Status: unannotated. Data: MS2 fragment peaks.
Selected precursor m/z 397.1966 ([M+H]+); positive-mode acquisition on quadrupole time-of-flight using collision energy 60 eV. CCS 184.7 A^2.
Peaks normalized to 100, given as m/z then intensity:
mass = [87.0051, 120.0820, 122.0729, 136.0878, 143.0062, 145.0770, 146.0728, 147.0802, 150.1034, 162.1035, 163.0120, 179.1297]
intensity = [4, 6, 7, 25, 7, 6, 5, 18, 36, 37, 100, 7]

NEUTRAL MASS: 396.1885
PRECURSOR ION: C18H24F3N6O+
FORMULA: C18H23F3N6O
RDBE: 9
SMILES: CC(C)(C)n1ncc(C(=O)N2CCCC(c3ccnc(N)n3)C2)c1C(F)(F)F
